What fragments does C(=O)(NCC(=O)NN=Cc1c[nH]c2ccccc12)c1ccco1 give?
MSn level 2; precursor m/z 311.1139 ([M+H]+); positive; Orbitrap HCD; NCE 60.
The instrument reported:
43.0289	3 <CH3N2+>
91.0540	2
95.0124	100 <C5H3O2+>
116.0492	7 <C8H6N+>
118.0648	20 <C8H8N+>
124.0390	6 <C6H6NO2+>
130.0650	2 <C9H8N+>
133.0759	2
143.0602	31 <C9H7N2+>
144.0681	3 <C9H8N2+>
145.0758	7 <C9H9N2+>
160.0868	8 <C9H10N3+>
